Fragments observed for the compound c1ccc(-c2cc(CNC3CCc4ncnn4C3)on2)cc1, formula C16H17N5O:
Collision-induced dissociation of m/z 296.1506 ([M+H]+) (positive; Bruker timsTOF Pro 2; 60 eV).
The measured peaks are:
77.039:78[C6H5+] 78.034:19 96.056:25[C4H6N3+] 103.054:15 104.050:100 120.056:16[C6H6N3+] 122.072:71[C6H8N3+] 130.065:49[C9H8N+]
